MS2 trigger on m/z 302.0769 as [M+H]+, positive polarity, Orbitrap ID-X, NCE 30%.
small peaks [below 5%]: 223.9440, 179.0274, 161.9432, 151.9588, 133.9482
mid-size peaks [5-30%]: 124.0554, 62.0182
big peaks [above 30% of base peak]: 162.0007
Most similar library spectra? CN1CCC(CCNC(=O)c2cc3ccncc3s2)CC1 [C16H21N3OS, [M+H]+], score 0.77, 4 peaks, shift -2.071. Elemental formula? C15H12FN3OS. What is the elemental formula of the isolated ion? C15H13FN3OS+. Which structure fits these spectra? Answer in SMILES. CC(NC(=O)c1ccc2ncsc2c1)c1ncccc1F. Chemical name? N-[(1R)-1-(3-fluoropyridin-2-yl)ethyl]-1,3-benzothiazole-6-carboxamide.
